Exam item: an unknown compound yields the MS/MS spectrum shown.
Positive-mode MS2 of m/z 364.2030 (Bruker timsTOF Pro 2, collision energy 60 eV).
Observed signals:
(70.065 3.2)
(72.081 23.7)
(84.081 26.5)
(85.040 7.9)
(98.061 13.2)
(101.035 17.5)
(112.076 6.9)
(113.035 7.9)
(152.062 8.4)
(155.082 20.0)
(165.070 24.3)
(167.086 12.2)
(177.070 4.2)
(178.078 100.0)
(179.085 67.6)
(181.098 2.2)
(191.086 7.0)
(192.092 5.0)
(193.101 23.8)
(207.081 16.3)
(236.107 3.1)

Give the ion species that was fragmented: [M+H]+. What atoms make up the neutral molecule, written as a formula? C22H25N3O2. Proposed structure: O=C(CNC(=O)N1CC=C(c2cccc3ccccc23)CC1)N1CCCC1.
